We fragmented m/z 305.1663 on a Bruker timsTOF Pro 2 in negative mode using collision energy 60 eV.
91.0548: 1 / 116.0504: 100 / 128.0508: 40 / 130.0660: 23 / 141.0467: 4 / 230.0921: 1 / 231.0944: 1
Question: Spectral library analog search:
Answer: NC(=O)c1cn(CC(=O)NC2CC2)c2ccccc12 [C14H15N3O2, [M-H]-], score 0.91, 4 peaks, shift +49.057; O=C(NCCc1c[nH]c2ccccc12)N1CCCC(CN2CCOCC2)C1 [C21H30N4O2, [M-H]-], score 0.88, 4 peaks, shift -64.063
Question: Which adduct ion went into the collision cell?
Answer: [M-H]-
Question: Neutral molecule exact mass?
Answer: 306.1732
Question: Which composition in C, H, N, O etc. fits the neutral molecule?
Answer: C20H22N2O
Question: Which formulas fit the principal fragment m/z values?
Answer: 130.0660 C9H8N-, 128.0508 C9H6N-, 116.0504 C8H6N-
Question: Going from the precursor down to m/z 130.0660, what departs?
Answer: C11H13NO
Question: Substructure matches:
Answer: amide, benzene ring, indole
Question: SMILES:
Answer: CCC(NC(=O)Cc1c[nH]c2ccccc12)c1ccc(C)cc1
